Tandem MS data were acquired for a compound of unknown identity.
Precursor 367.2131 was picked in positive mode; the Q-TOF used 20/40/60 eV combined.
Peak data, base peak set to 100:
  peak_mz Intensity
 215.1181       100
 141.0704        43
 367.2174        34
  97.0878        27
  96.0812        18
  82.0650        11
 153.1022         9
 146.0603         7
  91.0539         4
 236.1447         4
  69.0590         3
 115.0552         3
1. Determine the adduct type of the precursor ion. [M+H]+
2. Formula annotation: C21H26N4O2
3. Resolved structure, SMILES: O(CCN1CCC(Oc2ccnc(CN(C)C)c2)C1)c1ccccc1C#N
